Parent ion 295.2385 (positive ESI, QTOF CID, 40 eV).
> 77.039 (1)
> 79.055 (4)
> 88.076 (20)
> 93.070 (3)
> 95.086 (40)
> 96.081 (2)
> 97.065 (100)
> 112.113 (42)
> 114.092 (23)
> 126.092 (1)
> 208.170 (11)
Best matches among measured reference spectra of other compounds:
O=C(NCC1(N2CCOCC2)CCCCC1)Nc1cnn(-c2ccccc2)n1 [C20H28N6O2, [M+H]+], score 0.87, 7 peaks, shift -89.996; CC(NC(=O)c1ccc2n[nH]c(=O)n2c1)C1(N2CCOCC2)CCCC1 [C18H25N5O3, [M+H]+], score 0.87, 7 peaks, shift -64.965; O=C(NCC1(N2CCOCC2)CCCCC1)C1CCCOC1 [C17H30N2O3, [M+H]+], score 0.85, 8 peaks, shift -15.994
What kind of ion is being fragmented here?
[M+H]+
Determine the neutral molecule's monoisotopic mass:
294.2307
Which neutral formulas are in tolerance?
C10H30N8S (-0.6 ppm), C17H30N2O2 (+1.7 ppm), C14H31FN2O3 (-2.2 ppm), C15H29F3N2 (+10.0 ppm); 6 CHNOPSFCl formulas within 10 ppm
Candidate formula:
C17H30N2O2
What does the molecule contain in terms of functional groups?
amide, tertiary amine, morpholine
Give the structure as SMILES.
CC1(C)CC1C(=O)NCC1(N2CCOCC2)CCCCC1
